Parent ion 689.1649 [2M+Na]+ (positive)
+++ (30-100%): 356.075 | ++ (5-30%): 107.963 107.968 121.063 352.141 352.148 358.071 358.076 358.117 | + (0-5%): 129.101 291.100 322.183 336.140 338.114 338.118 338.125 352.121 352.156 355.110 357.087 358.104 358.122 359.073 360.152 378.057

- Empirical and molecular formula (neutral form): C16H16ClN3O3
- Proposed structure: O(C)c1ccc(CNC(=O)c2cc(=O)[nH]c(C3CC3)n2)cc1Cl
- Instrument: Bruker timsTOF Pro 2
- Collision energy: 20/40/60 eV combined
